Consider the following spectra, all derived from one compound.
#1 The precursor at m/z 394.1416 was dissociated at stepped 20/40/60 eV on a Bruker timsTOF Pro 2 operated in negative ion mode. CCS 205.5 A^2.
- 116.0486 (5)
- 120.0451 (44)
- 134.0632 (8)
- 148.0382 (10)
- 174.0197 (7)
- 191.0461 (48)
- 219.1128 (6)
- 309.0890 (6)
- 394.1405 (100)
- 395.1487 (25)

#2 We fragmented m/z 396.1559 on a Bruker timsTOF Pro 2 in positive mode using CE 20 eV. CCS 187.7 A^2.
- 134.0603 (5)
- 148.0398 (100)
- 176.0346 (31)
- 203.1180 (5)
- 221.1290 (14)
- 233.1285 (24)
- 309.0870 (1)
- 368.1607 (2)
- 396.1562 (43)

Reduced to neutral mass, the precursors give 395.1489 from 394.1416 as [M-H]-; 395.1486 from 396.1559 as [M+H]+.
Q: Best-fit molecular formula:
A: C21H21N3O5
Q: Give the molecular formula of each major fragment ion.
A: from the [M+H]+ precursor, 233.1285 C13H17N2O2+, 221.1290 C12H17N2O2+, 176.0346 C9H6NO3+, 148.0398 C8H6NO2+, 134.0603 C8H8NO+
Q: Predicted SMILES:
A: CCCNC(=O)C1CN(C(=O)Cn2c(=O)oc3ccccc32)c2ccccc2O1
Q: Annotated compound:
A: 4-[2-(2-oxo-2,3-dihydro-1,3-benzoxazol-3-yl)acetyl]-N-propyl-3,4-dihydro-2H-1,4-benzoxazine-2-carboxamide
